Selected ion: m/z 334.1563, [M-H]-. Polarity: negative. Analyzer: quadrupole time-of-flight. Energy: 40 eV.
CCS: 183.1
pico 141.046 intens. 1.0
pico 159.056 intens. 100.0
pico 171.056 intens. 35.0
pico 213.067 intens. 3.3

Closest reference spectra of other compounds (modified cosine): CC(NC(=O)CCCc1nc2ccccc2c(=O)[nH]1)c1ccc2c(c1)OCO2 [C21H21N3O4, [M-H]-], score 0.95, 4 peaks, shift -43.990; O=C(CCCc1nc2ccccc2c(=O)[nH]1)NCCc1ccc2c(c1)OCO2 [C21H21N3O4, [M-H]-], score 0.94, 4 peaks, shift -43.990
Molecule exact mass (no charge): 335.1634
Candidate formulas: C13H26F4NO2P (-0.5 ppm), C20H21N3O2 (+0.6 ppm), C9H23F2N5O6 (+5.8 ppm); 37 CHNOPSFCl formulas within 10 ppm
Molecular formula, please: C20H21N3O2
Candidate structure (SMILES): Cc1ccccc1CNC(=O)CCCc1nc2ccccc2c(=O)[nH]1
